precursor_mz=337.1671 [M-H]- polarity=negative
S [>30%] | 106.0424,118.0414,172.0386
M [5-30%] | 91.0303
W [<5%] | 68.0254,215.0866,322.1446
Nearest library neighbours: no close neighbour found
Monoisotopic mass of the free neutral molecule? 338.1743
MolecularFormula: C19H22N4O2
Identify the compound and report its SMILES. COc1ccc(CC(=O)NC(c2nnc3ccccn23)C(C)C)cc1
Which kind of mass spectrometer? Bruker timsTOF Pro 2
CE: 40 eV
CCS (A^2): 181.9
